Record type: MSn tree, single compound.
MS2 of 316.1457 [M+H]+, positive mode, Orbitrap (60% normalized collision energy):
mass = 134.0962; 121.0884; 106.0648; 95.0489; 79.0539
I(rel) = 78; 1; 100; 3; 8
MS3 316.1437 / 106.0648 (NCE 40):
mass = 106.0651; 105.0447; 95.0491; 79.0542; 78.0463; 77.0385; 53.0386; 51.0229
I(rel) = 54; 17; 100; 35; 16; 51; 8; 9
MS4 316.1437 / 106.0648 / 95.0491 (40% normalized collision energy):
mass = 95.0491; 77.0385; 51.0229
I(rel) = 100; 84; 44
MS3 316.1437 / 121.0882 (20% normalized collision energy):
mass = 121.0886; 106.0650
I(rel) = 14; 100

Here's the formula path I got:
C17H19FN3O2+, minus C10H11FN2O2 gives C7H8N+
C17H19FN3O2+, minus C9H8FN2O2 gives C8H11N+
formula: C17H18FN3O2
smiles: CCN(CC(=O)Nc1ccc(F)c(C(N)=O)c1)c1ccccc1
name: 5-{2-[ethyl(phenyl)amino]acetamido}-2-fluorobenzamide
